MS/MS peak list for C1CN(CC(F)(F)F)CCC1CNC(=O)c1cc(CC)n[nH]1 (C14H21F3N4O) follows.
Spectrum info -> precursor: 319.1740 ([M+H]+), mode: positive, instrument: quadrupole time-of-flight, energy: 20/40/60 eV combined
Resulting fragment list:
180.1004 [100] [C8H13F3N+]  319.1747 [61] [C14H22F3N4O+]  123.0559 [56] [C6H7N2O+]  126.0530 [4] [C4H7F3N+]  112.0373 [4] [C3H5F3N+]  220.1451 [3] [C12H18N3O+]  110.0217 [3] [C3H3F3N+]  152.0687 [3] [C6H9F3N+]  138.0530 [2] [C5H7F3N+]  178.0846 [2] [C8H11F3N+]
CCS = 168.9
